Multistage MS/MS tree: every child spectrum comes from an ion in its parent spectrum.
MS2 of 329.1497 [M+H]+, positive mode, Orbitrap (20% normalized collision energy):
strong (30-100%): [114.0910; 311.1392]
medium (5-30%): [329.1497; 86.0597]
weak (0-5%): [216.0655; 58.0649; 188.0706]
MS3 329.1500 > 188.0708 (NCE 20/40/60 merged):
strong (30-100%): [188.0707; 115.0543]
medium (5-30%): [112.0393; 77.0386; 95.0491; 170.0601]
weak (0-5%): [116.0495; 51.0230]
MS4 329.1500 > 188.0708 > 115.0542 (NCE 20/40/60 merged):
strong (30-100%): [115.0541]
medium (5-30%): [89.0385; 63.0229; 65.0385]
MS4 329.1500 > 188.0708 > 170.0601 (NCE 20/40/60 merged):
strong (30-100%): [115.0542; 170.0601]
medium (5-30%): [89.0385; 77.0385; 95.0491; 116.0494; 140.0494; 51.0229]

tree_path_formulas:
C18H21N2O4+ -(C7H11NO2)-> C11H10NO2+ -(H2O)-> C11H8NO+
formula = C18H20N2O4
smiles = c1ccccc1Oc1ccnc(C(=O)N2CCOCC2CCO)c1
